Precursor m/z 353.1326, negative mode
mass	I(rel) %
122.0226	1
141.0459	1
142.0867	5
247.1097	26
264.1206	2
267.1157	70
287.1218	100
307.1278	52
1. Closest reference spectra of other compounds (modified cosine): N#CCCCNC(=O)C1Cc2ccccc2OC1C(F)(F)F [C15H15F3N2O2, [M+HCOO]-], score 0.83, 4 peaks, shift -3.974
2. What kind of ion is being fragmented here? [M+HCOO]-
3. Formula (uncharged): C13H19F3N2O3
4. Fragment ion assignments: 307.1278 C13H18F3N2O3-; 287.1218 C13H17F2N2O3-; 142.0867 C7H12NO2-
5. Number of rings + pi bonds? 4
6. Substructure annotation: amide, alcohol, pyrrolidine, trifluoromethyl
7. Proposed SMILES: C1(C(F)(F)F)CN(C(=O)C2(O)CCCCC2)CC1C(N)=O
8. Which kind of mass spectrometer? Bruker timsTOF Pro 2
9. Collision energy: 20 eV
10. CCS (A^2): 171.9
